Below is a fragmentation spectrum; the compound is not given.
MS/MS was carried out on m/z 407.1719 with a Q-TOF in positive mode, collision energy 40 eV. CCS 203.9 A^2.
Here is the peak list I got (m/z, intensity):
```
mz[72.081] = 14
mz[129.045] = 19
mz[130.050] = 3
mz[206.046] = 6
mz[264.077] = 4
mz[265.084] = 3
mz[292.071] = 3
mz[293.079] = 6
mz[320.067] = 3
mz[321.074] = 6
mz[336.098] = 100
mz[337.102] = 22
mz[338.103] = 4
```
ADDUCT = [M+H]+
NEUTRAL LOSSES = C4H9N (pyrrolidine) to 336.098
FORMULA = C22H22N4O4
SMILES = COc1cc(NC(=O)c2cnc3ccccc3n2)c(C(=O)N2CCCC2)cc1OC
NAME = N-[4,5-dimethoxy-2-(pyrrolidine-1-carbonyl)phenyl]quinoxaline-2-carboxamide
